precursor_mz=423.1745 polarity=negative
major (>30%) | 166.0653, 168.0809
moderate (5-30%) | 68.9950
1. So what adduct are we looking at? [M-H]-
2. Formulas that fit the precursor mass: C24H28N2O3S (-0.7 ppm), C27H24F4 (+0.9 ppm), C10H30Cl2N10O4 (-2.5 ppm), C13H30F2N4O7S (+3.4 ppm); 80 CHNOPSFCl formulas within 5 ppm
3. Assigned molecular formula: C24H28N2O3S
4. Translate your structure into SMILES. Cc1ccc(S(=O)(=O)NCC(c2cccc3ccccc23)N2CCOCC2)cc1C
5. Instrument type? Orbitrap ID-X
6. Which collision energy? 60% (normalized)
